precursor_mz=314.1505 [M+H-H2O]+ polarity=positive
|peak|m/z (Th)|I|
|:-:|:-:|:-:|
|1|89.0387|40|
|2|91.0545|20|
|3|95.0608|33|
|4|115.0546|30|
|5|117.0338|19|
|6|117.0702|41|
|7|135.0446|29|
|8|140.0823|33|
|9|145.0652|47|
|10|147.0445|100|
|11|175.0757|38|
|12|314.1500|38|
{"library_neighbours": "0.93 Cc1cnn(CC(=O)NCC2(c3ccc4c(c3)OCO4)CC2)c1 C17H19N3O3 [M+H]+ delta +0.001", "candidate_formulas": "C17H21N3O4 (+1.8 ppm), C18H17N7 (-2.3 ppm), C12H19F2N7O2 (-9.2 ppm); 44 CHNOPSFCl formulas within 10 ppm", "formula": "C17H21N3O4", "fragments": "175.0757 C11H11O2+; 147.0445 C9H7O2+; 145.0652 C10H9O+; 140.0823 C6H10N3O+; 117.0702 C9H9+; 115.0546 C9H7+; 95.0608 C5H7N2+; 89.0387 C7H5+", "smiles": "CCOc1cc(C(=O)N2CCOC(c3nnc(C)o3)C2)ccc1C", "name": "4-(3-ethoxy-4-methylbenzoyl)-2-(5-methyl-1,3,4-oxadiazol-2-yl)morpholine", "instrument": "Bruker timsTOF Pro 2", "collision_energy": "stepped 20/40/60 eV", "ccs": "174.3"}
